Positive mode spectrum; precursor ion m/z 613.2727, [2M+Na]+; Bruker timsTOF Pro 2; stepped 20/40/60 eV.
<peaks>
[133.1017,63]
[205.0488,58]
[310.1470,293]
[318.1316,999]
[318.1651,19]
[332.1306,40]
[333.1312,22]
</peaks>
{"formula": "C15H21NO5", "smiles": "COc1ccc(OCC(=O)NC(CC(C)C)C(=O)O)cc1"}
